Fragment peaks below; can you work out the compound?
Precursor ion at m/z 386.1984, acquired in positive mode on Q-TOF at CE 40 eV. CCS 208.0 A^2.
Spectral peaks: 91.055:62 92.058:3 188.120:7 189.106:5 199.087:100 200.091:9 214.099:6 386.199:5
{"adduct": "[M+H]+", "formula": "C23H23N5O", "groups": "amide, benzene ring, pyrazole", "smiles": "Cc1ccccc1-c1cc(NC(=O)c2cnn(Cc3ccccc3)c2C)n(C)n1"}
